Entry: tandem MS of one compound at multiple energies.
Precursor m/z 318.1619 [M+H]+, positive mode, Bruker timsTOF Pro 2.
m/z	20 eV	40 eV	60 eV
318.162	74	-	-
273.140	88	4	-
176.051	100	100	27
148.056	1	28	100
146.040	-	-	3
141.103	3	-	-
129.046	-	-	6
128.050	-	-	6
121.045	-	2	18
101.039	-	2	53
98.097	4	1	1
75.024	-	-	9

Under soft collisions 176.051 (C10H7FNO+) leads; under hard collisions 148.056 (C9H7FN+) leads.
1. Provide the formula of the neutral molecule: C17H20FN3O2
2. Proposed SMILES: CC1(C(N)=O)CCCCN1Cc1ccc(-c2ncco2)cc1F
